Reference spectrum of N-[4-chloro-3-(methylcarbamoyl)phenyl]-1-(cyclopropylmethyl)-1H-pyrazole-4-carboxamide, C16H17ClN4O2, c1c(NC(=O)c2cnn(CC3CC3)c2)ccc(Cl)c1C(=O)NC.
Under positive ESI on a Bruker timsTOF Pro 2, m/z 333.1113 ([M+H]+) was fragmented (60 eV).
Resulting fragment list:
ProductMz  Relative intensity  ion
90.0344  2.2  C6H4N+
93.0575  5.2  C6H7N+
95.0245  100.0  C4H3N2O+
99.0000  5.4
123.9947  2.2  C6H3ClN+
126.0112  14.7  C6H5ClN+
128.0268  2.3  C6H7ClN+
149.0712  8.2  C8H9N2O+
154.0060  6.0  C7H5ClNO+
157.0638  2.5
185.0584  2.0
220.0277  2.4  C10H7ClN3O+
